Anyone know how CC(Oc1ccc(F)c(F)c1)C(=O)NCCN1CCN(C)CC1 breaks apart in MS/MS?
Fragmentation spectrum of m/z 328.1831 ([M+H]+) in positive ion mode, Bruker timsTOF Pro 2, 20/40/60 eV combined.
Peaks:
- major (> 30 %): 328.1843 [C16H24F2N3O2+]; 99.0687 [C5H9NO+]; 98.0608 [C5H8NO+]
- moderate (5–30 %): 228.0839 [C11H12F2NO2+]; 113.1085 [C6H13N2+]; 101.1082 [C5H13N2+]; 70.0655 [C4H8N+]
